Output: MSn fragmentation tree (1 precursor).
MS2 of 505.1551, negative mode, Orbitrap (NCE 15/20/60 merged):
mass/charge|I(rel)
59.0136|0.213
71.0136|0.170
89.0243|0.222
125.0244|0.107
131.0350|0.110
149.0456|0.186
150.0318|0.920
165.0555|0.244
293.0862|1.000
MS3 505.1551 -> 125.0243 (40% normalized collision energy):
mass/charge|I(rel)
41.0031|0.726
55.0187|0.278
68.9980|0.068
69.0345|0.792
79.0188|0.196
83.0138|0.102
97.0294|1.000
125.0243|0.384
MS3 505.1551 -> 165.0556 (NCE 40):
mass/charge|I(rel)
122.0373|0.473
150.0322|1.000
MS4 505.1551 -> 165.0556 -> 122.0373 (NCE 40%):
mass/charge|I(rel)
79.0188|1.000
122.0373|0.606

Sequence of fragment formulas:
C21H29O14- -(C15H24O11)-> C6H5O3-
C21H29O14- -(C12H20O11)-> C9H9O3- -(C2H3O)-> C7H6O2-
adduct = [M+HCOO]-
formula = C20H28O12
smiles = OC1C(COC2OCC(O)C(O)C2O)OC(Oc2ccc(C(C)=O)cc2OC)C(O)C1O
name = Neolloydosin
